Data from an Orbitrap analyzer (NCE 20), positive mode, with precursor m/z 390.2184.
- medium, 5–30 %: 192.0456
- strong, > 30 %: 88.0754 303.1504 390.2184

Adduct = [M+H]+
Neutral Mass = 389.2115
Candidate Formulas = C11H26F3N9O3 (+0.1 ppm), C13H32FN5O5S (+0.8 ppm), C21H28FN3O3 (-0.9 ppm), C15H29FN7O2P (+1.8 ppm), C19H28ClN7 (+4.2 ppm); 29 CHNOPSFCl formulas within 5 ppm
Formula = C21H28FN3O3
Fragments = 303.1504 C17H20FN2O2+, 192.0456 C10H7FNO2+, 88.0754 C4H10NO+
Smiles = O=C1CCc2cc(C(=O)NCC3(N4CCOCC4)CCCCC3)c(F)cc2N1
